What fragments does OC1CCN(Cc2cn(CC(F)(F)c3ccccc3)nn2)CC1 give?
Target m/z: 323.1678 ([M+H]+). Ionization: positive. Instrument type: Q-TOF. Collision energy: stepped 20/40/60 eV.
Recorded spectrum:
91.0553 12
109.0459 5
114.0923 44 C6H12NO+
120.0817 4
127.0369 46 C7H5F2+
133.0457 4
135.0925 3
153.1032 9
154.1106 6
194.0784 4
223.1054 4
251.1367 4
275.1561 5
277.1520 16
295.1624 44
323.1684 100 C16H21F2N4O+
